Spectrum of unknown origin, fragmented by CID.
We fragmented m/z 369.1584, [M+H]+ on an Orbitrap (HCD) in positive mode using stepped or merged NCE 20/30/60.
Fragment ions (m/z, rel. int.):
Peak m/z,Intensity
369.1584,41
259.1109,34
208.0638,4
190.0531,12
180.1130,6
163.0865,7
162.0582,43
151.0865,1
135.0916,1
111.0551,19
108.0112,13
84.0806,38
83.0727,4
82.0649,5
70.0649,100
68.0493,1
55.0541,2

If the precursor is [M+H]+, then M = 369.1584 - 1.0073 = 368.1511 Da.
37 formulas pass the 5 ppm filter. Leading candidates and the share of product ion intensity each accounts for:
C17H17FN8O +0.5 ppm, 96%
C10H25N8O3PS +0.9 ppm, 99%
C16H24N4O4S -1.9 ppm, 100%
C14H18F2N8O2 -2.6 ppm, 100%
C16H21FN4O5 +4.1 ppm, 96%
The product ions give C16H24N4O4S and C14H18F2N8O2 the same support; formula: C16H24N4O4S (-1.9 ppm, RDBE 7).
Interpretation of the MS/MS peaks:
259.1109 C11H19N2O3S+, loss of C5H6N2O
190.0531 C7H12NO3S+, loss of C9H13N3O
162.0582 C6H12NO2S+, loss of C10H13N3O2
111.0551 C5H7N2O+, loss of C11H18N2O3S
108.0112 C2H6NO2S+, loss of C14H19N3O2
84.0806 C5H10N+, loss of C11H15N3O4S; tetrahydropyridinium (piperidine type)
70.0649 C4H8N+, loss of C12H17N3O4S; pyrrolinium (proline/pyrrolidine immonium)
These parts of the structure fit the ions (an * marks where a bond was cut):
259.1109 *C1CCN(C(=O)C2CCN(S(C)(=O)=O)CC2)C1
190.0531 *C(=O)C1CCN(S(C)(=O)=O)CC1
162.0582 *C1CCN(S(C)(=O)=O)CC1
111.0551 *Oc1ccc(C)nn1
Final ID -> Cc1ccc(OC2CCN(C(=O)C3CCN(S(C)(=O)=O)CC3)C2)nn1 | C16H24N4O4S
